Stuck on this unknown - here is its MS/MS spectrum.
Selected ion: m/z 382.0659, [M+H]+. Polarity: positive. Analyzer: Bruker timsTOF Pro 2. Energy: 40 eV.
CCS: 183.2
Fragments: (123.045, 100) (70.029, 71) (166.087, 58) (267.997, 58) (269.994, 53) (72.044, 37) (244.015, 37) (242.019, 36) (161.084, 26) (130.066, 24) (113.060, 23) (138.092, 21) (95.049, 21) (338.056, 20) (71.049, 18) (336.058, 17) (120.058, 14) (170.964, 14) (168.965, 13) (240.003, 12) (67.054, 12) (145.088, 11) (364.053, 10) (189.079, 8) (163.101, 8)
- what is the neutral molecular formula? C17H20BrNO4
- In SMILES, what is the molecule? c1cc(Br)ccc1C1CN(C(=O)CC2(CC(=O)O)CC2)CCO1
